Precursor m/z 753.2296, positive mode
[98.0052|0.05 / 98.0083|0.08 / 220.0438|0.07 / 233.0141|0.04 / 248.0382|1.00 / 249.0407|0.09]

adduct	[2M+H]+
formula	C18H20N2O5S
groups	carboxylic acid, amide, methoxy, benzene ring, piperidine, thiazole
smiles	C1C(C(=O)O)CCCN1C(=O)c1ccc(OCc2cscn2)c(OC)c1
name	1-{3-methoxy-4-[(1,3-thiazol-4-yl)methoxy]benzoyl}piperidine-3-carboxylic acid
instrument	Bruker timsTOF Pro 2
collision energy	60 eV
ccs	259.7
